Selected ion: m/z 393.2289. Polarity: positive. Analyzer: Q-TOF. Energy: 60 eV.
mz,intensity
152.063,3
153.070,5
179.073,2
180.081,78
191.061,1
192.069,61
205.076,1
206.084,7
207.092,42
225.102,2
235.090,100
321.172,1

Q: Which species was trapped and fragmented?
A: [M+H]+
Q: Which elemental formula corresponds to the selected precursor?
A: C23H29N4O2+
Q: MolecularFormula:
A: C23H28N4O2
Q: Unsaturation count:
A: 12
Q: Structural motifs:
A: amide, alcohol, tertiary amine, benzene ring, piperazine, imidazole
Q: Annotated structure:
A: Cc1cccc(-n2cnc3cc(C(=O)N4CCN(C(C)(C)CO)CC4)ccc32)c1
